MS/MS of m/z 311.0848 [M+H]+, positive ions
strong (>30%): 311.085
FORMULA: C17H14N2O2S
INSTRUMENT: Orbitrap ID-X
COLLISION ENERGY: 20% (normalized)
